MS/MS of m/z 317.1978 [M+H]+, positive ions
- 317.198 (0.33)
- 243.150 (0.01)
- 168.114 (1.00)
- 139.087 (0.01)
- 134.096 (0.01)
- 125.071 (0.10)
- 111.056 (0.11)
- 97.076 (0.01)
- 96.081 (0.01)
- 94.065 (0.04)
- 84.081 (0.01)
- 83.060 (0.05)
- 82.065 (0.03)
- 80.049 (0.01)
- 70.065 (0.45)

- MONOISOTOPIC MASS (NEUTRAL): 316.1899
- Formula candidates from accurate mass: C9H26ClFN8O (+1.0 ppm), C17H24N4O2 (+1.9 ppm), C10H21FN10O (+6.8 ppm); 18 CHNOPSFCl formulas within 10 ppm
- Molecular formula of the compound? C17H24N4O2
- Annotated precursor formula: C17H25N4O2+
- Fragmentation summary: 168.114 C8H14N3O+, 111.056 C5H7N2O+, 70.065 C4H8N+
- Give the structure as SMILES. CCc1cccc(NC(=O)CN2CCC3C(C2)NC(=O)N3C)c1
- Instrument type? Bruker timsTOF Pro 2
- Which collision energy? 20/40/60 eV combined
- CCS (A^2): 184.5
